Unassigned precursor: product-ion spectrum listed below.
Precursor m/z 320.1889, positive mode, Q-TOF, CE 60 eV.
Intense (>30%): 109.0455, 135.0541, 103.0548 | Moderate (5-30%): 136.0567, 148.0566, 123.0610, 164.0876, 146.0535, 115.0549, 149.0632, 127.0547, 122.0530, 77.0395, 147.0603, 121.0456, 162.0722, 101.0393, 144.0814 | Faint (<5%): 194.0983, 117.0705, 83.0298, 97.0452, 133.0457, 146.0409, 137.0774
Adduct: [M+H]+
Formula: C16H22FN5O
Smiles: CCCCn1nnnc1CN1CCOC(c2ccc(F)cc2)C1
